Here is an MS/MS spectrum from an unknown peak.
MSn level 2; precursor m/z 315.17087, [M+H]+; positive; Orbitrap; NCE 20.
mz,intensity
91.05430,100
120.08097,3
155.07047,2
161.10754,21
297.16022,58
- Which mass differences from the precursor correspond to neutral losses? H2O (water) to 297.16022
- Elemental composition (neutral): C18H22N2O3
- Proposed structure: N#CCCN(Cc1ccccc1)C(=O)C1CCCCC1C(=O)O
